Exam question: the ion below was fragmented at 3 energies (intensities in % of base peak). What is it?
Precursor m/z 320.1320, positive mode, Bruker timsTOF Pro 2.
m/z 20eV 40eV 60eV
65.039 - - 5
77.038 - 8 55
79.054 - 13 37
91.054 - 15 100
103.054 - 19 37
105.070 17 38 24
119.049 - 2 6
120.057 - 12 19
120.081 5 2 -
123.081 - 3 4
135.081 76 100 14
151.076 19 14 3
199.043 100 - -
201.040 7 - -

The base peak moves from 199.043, C9H11O3S+, at the lowest energy to 91.054, C7H7+, at the highest.
adduct: [M+H]+
fragments: 199.043 C9H11O3S+; 135.081 C9H11O+; 120.057 C8H8O+; 105.070 C8H9+; 103.054 C8H7+; 91.054 C7H7+; 79.054 C6H7+; 77.038 C6H5+
formula: C17H21NO3S
smiles: c1(CCNS(=O)(=O)c2cc(C)c(OC)cc2C)ccccc1
